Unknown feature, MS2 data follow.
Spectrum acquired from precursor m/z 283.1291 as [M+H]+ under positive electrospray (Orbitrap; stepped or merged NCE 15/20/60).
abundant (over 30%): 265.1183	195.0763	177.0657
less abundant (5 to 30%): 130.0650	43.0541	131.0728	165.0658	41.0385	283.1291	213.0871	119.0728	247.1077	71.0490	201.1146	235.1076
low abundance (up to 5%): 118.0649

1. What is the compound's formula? C13H18N2O5
2. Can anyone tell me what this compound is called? Corynecin III
3. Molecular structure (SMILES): CC(C)C(=O)NC(CO)C(O)c1ccc([N+](=O)[O-])cc1
